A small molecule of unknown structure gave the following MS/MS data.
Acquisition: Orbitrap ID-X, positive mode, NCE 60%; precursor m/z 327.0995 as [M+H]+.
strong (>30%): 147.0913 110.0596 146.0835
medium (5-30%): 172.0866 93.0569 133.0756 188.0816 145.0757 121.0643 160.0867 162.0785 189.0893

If [M+H]+ is correct, the neutral compound is 327.0995 - 1.0073 = 326.0922 Da.
39 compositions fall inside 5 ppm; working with C17H15ClN4O (-3.7 ppm; RDBE 12).
Formulas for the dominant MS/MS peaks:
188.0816 C10H10N3O+, loss of C7H6ClN
172.0866 C10H10N3+, loss of C7H6ClNO
160.0867 C9H10N3+, loss of C8H6ClNO
147.0913 C9H11N2+, loss of C8H5ClN2O
146.0835 C9H10N2+, loss of C8H6ClN2O
145.0757 C9H9N2+, loss of C8H7ClN2O
133.0756 C8H9N2+, loss of C9H7ClN2O
Final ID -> Cc1ccn2c(C(=O)NN=Cc3ccc(Cl)cc3)c(C)nc2c1 | C17H15ClN4O
